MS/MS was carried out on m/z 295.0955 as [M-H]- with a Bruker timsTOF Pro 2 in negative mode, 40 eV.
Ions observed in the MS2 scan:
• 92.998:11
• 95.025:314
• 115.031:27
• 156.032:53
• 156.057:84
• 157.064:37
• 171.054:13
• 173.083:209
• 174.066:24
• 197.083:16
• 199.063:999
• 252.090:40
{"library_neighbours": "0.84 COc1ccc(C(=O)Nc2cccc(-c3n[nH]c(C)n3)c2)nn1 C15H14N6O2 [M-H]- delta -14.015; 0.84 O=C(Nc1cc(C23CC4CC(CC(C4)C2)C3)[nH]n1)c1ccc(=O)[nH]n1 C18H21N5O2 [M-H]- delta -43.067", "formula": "C14H12N6O2", "fragments": "199.063 C10H7N4O-, 173.083 C9H9N4-, 156.057 C9H6N3-, 95.025 C4H3N2O-", "smiles": "Cc1nc(-c2cccc(NC(=O)c3ccc(=O)[nH]n3)c2)n[nH]1"}
